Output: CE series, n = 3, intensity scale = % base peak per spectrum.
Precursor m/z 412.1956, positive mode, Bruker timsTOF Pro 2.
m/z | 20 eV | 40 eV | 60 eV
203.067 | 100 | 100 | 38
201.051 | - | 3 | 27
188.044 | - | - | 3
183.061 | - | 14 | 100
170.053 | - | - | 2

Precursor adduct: [M+H]+. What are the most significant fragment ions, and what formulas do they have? 203.067 C13H9F2+; 201.051 C13H7F2+. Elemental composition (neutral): C22H23F2N5O. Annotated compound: 1-{4-[bis(4-fluorophenyl)methyl]piperazin-1-yl}-3-(1H-1,2,4-triazol-1-yl)propan-1-one. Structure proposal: O=C(CCn1cncn1)N1CCN(C(c2ccc(F)cc2)c2ccc(F)cc2)CC1.
